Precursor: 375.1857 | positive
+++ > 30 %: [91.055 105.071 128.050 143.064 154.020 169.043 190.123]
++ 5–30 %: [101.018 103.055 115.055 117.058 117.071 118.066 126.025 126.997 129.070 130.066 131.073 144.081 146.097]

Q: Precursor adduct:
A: [M+H]+
Q: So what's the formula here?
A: C19H26N4O2S
Q: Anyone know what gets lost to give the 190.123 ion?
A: C7H11N3OS
Q: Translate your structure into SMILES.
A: CC(C)c1cnc(NC(=O)NC(CN2CCOCC2)c2ccccc2)s1
Q: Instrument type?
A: Bruker timsTOF Pro 2
Q: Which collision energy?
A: 60 eV
Q: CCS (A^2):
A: 196.0
